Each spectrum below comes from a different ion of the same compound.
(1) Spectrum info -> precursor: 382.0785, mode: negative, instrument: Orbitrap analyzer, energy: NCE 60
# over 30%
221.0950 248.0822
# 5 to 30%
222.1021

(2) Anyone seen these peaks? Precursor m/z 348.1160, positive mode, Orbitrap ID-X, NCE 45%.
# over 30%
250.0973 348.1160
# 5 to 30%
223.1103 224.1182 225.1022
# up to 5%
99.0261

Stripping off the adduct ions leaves 347.1091 from 382.0785 as [M+Cl]-, 347.1087 from 348.1160 as [M+H]+.
FORMULA	C20H17N3OS
FRAGMENTS	from the [M+Cl]- precursor, 248.0822 C15H10N3O-; 221.0950 C14H11N3-
SMILES	Cc1ccc2nc(-c3ccc(NC(=O)Cc4cccs4)cc3)[nH]c2c1
